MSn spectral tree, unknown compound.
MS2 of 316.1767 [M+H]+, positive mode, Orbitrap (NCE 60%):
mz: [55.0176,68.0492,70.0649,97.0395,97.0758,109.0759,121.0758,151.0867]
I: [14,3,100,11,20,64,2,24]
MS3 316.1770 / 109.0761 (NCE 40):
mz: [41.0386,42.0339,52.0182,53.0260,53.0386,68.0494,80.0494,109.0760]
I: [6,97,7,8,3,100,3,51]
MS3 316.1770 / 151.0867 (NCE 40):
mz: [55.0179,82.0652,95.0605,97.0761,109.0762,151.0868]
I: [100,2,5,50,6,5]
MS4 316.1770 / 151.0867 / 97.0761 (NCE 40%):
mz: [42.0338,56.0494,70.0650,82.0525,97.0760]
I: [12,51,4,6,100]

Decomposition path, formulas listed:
C16H22N5O2+, minus C10H13N3O2 gives C6H9N2+
C16H22N5O2+, minus C8H11N3O gives C8H11N2O+, minus C3H2O gives C5H9N2+
Formula: C16H21N5O2
Smiles: Cc1n[nH]c(C)c1CCC(=O)N1CCC(Oc2cccnn2)C1
